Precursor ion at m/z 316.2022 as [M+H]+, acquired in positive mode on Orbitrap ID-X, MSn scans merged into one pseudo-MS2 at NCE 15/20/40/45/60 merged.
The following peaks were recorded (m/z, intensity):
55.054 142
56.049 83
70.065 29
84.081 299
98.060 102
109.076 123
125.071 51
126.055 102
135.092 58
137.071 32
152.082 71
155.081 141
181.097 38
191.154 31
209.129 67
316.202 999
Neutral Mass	315.1947
Precursor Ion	C18H26N3O2+
Fragments	155.081 C7H11N2O2+; 84.081 C5H10N+; 55.054 C4H7+
Diagnostic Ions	84.081 = tetrahydropyridinium (piperidine type)
Formula	C18H25N3O2
Rdbe	8
Groups	amide, lactam, aniline nitrogen, benzene ring, piperidine
Smiles	CN(c1ccccc1)C1CCN(C(=O)C2CCNC(=O)C2)CC1
